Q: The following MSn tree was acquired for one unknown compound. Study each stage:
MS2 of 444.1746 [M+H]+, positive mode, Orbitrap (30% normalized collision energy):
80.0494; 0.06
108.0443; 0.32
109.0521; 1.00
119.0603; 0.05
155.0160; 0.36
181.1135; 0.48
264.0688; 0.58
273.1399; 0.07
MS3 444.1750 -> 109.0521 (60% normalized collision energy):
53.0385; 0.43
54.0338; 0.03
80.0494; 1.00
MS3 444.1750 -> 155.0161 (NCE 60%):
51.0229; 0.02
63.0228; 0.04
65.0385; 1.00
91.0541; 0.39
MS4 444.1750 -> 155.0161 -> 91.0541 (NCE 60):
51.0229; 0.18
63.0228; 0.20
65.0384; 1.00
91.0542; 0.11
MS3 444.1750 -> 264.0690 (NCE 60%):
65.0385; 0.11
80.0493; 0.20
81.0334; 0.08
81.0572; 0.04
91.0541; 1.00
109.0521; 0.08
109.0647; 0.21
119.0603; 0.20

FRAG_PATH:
C23H27FN3O3S+ -(C17H20FN2O2S)-> C6H7NO+
C23H27FN3O3S+ -(C16H20FN3O)-> C7H7O2S+ -(O2S)-> C7H7+
C23H27FN3O3S+ -(C10H13FN2)-> C13H14NO3S+
1. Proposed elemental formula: C23H26FN3O3S
2. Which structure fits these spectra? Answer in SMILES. Cc1ccc(S(=O)(=O)NCC(c2ccco2)N2CCN(c3ccccc3F)CC2)cc1
